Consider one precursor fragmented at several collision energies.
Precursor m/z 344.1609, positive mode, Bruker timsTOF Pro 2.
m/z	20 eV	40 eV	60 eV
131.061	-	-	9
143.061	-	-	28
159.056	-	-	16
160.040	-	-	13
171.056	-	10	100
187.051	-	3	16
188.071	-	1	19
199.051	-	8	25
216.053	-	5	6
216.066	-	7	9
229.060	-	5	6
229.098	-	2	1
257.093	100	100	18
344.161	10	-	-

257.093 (C14H13N2O3+) is most intense at low collision energy but is overtaken by 171.056 (C10H7N2O+) at high collision energy.
Q: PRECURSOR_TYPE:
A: [M+H]+
Q: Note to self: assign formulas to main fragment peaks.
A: 257.093 C14H13N2O3+; 199.051 C11H7N2O2+; 187.051 C10H7N2O2+; 171.056 C10H7N2O+; 159.056 C9H7N2O+; 143.061 C9H7N2+
Q: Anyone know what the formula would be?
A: C18H21N3O4
Q: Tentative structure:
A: Cn1cc(C(=O)N2CCOCC2)c(-c2ccc3c(c2)OCCCO3)n1
